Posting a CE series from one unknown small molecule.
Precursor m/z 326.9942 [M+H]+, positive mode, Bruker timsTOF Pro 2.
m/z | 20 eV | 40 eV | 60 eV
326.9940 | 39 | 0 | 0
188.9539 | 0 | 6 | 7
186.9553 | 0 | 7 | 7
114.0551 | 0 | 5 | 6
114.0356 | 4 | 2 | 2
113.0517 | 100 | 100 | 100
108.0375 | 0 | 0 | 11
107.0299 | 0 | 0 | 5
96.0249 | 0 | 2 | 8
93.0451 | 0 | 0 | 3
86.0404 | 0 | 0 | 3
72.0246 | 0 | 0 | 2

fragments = 108.0375 C7H5F+
formula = C13H9BrF2N2O
smiles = O=C(Cc1cc(F)ccc1Br)Nc1ccncc1F
